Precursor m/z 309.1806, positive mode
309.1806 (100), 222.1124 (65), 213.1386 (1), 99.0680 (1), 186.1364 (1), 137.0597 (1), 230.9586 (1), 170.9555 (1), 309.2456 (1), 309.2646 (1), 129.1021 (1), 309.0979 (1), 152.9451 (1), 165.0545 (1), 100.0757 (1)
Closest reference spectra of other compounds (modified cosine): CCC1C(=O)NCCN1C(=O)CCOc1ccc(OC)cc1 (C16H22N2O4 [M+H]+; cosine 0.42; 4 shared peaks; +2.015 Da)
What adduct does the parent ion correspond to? [M+H]+
What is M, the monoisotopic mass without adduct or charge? 308.1736
Elemental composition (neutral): C16H24N2O4
Fragment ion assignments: 222.1124 C12H16NO3+
Q: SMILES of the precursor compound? COc1ccc(OCC(=O)NCCCN2CCOCC2)cc1
MS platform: Orbitrap ID-X
Which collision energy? NCE 20
